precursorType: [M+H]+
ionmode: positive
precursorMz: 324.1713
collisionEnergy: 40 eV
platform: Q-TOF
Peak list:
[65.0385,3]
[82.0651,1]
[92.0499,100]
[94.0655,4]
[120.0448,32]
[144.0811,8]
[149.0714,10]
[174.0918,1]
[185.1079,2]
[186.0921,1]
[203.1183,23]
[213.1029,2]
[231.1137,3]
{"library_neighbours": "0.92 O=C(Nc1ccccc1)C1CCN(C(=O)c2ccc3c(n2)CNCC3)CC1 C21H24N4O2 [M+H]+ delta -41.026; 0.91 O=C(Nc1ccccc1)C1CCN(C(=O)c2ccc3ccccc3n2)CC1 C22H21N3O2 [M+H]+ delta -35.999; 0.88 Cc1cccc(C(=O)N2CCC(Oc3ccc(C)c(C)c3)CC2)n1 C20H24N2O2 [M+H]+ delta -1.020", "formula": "C19H21N3O2", "fragments": "203.1183 C12H15N2O+; 149.0714 C8H9N2O+; 144.0811 C10H10N+; 120.0448 C7H6NO+; 94.0655 C6H8N+; 92.0499 C6H6N+", "smiles": "c1ccccc1NC(=O)C1CCN(C(=O)c2cccc(C)n2)CC1"}
